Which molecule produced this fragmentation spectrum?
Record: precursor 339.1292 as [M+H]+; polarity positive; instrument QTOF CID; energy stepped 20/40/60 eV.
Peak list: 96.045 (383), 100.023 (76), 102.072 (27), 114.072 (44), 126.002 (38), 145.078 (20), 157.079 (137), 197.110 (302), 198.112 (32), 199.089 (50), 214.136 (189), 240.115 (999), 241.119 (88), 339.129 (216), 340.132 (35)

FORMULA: C15H19FN4O2S
SMILES: Cc1cc(CN2CC(F)CC2CNC(=O)Nc2ccsc2)on1
